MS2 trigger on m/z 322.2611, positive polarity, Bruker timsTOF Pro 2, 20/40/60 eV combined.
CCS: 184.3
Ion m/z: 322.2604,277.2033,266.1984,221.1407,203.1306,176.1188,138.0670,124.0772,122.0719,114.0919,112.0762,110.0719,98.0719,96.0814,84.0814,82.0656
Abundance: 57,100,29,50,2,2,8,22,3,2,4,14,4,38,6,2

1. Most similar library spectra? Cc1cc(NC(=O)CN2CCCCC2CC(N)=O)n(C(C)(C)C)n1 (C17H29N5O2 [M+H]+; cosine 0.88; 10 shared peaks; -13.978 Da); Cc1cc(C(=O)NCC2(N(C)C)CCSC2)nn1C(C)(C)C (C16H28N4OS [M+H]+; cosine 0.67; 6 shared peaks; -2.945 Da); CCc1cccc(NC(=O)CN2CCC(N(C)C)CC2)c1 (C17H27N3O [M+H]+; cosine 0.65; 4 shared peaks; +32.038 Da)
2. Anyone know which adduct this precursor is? [M+H]+
3. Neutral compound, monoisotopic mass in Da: 321.2529
4. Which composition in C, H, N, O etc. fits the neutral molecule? C17H31N5O
5. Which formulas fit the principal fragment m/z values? 277.2033 C15H25N4O+; 266.1984 C13H24N5O+; 221.1407 C11H17N4O+; 138.0670 C6H8N3O+; 124.0772 C7H10NO+; 110.0719 C5H8N3+; 96.0814 C6H10N+; 84.0814 C5H10N+
6. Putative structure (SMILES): C1CCN(CC(=O)Nc2cc(C)nn2C(C)(C)C)CC1N(C)C
